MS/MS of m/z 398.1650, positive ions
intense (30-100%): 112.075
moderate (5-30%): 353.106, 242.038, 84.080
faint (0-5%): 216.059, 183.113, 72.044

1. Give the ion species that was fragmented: [M+H]+
2. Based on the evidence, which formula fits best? C20H23N5O2S
3. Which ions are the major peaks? 353.106 C18H17N4O2S+; 242.038 C12H8N3OS+; 216.059 C11H10N3S+; 183.113 C9H15N2O2+; 112.075 C6H10NO+; 84.080 C5H10N+; 72.044 C3H6NO+
4. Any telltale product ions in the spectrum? 84.080 = tetrahydropyridinium (piperidine type)
5. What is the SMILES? CN(C)C(=O)N1CCC(C(=O)Nc2ncc(Cc3ccc(C#N)cc3)s2)CC1
6. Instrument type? Orbitrap ID-X
7. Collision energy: 30% (normalized)
